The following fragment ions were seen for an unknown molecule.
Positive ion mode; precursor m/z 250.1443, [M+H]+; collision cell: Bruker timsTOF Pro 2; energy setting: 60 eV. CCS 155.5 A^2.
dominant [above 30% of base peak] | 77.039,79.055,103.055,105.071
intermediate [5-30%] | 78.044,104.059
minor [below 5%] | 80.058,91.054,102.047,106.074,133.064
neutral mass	249.1365
precursor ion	C14H20NO3+
formula	C14H19NO3
smiles	Cc1cccc(C)c1C(=O)NCC(C)CC(=O)O
